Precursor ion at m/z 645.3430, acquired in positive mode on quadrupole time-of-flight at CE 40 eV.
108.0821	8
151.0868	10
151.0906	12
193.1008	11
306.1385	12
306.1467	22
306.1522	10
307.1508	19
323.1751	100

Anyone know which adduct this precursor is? [2M+H]+. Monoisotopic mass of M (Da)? 322.1681. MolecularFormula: C20H22N2O2. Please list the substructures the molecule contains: amide; benzene ring. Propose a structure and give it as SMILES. Cc1c(NC(=O)CC2CCCc3ccccc32)cccc1C(N)=O.
